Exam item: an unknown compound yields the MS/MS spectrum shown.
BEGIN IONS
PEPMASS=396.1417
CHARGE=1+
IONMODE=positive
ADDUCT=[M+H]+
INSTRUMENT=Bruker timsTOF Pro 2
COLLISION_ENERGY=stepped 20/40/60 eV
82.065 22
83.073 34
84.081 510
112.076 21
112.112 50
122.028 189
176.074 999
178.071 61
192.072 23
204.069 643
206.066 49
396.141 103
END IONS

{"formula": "C18H25N3O3S2", "name": "N-{3-cyano-4H,5H,6H,7H,8H-cyclohepta[b]thiophen-2-yl}-1-(ethanesulfonyl)piperidine-3-carboxamide", "smiles": "CCS(=O)(=O)N1CCCC(C(=O)Nc2sc3c(c2C#N)CCCCC3)C1"}
